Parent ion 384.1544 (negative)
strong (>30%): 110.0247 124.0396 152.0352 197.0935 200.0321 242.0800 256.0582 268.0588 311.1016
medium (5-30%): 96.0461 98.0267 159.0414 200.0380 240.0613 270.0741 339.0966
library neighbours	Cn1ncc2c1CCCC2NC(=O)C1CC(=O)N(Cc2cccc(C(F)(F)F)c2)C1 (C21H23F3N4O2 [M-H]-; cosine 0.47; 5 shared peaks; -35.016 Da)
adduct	[M-H]-
neutral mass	385.1613
formula	C18H22F3N3O3
fragments	311.1016 C15H14F3N2O2-, 197.0935 C9H13N2O3-, 152.0352 C7H6NO3-
groups	amide, lactam, benzene ring, trifluoromethyl
name	N,N-dimethyl-2-[(5-oxo-1-{[3-(trifluoromethyl)phenyl]methyl}pyrrolidin-3-yl)formamido]propanamide
smiles	C(=O)(C(C)NC(=O)C1CC(=O)N(Cc2cccc(C(F)(F)F)c2)C1)N(C)C
instrument	Bruker timsTOF Pro 2
collision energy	40 eV
ccs	187.4
